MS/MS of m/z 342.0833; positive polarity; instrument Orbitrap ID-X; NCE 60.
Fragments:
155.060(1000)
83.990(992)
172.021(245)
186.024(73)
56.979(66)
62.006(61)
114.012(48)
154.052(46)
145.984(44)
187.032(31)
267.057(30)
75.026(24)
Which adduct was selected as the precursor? [M+H]+
What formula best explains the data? C16H15N5S2
Elucidated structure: CC(C)SCc1nnc2sc(-c3cccc4cccnc34)nn12
